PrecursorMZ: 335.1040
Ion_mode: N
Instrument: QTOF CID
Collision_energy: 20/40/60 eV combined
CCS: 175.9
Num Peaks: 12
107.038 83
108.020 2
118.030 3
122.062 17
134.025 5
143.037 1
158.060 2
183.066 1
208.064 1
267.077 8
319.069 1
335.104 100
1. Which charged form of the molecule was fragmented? [M-H]-
2. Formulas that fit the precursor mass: C19H16N2O4 (+0.8 ppm), C13H17N6O3P (+3.9 ppm), C17H21FN2S2 (-5.2 ppm), C11H23ClF2N2O3S (+8.0 ppm), C11H18ClF5N4 (-8.1 ppm); 83 CHNOPSFCl formulas within 10 ppm
3. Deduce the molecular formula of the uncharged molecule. C19H16N2O4
4. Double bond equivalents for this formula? 13
5. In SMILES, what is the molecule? COc1ccccc1NC(=O)c1ccccc1NC(=O)c1ccco1
